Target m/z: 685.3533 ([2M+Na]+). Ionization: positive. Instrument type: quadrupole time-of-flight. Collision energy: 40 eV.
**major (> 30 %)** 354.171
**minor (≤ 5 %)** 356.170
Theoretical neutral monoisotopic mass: 331.1817. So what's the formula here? C16H29NO4S. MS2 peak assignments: 354.171 C16H29NNaO4S+.
